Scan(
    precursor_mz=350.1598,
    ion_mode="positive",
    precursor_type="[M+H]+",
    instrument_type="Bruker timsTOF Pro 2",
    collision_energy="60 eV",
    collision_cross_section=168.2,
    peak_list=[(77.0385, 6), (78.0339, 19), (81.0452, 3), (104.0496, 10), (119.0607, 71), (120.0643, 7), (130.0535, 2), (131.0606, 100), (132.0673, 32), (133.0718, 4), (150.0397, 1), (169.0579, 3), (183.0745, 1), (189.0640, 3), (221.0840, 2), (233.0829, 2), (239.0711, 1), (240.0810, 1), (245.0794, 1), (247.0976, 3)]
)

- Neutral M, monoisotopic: 349.1514
- Fragment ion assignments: 131.0606 C8H7N2+; 119.0607 C7H7N2+; 78.0339 C5H4N+
- What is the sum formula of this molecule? C17H18F3N5
- Rings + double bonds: 10
- Substructures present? secondary amine, pyridine, imidazole, trifluoromethyl
- Compound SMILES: FC(F)(F)c1cn2c(n1)CCC(CNCc1cccc3nccn13)C2
